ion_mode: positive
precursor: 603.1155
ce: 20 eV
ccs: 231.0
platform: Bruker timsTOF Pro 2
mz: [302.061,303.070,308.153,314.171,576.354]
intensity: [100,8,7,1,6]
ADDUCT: [2M+H]+
FORMULA: C13H16ClNO3S
FRAGMENTS: 302.061 C13H17ClNO3S+
